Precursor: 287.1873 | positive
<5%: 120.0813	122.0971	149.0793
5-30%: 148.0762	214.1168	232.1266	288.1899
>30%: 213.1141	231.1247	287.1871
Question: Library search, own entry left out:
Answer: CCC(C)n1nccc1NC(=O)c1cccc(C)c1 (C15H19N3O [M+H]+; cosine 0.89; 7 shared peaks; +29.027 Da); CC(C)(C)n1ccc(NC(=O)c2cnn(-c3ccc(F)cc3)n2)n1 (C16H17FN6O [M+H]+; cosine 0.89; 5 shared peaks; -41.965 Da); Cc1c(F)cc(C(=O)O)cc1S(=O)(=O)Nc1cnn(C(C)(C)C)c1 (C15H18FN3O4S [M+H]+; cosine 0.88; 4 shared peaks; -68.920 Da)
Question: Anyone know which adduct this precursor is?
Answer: [M+H]+
Question: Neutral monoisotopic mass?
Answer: 286.1794
Question: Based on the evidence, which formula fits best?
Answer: C16H22N4O
Question: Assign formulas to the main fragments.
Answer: 231.1247 C12H15N4O+, 213.1141 C12H13N4+, 148.0762 C9H10NO+
Question: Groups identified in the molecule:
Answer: amide; aniline nitrogen; benzene ring; pyrazole
Question: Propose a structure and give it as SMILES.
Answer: CC(C)Cn1nccc1NC(=O)c1cccc(N(C)C)c1
Question: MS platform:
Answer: Bruker timsTOF Pro 2
Question: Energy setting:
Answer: 20 eV
Question: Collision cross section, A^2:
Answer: 173.4
